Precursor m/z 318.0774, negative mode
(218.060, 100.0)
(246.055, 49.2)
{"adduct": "[M-H]-", "neutral_mass": "319.0845", "formula": "C19H13NO4", "class": "Benzenoids / Anthracenes", "smiles": "CCOC(=O)c1c2c3c(cccc3[nH]c1=O)C(=O)c1ccccc1-2", "name": "NQDI-1", "instrument": "Orbitrap ID-X", "collision_energy": "NCE 60%"}
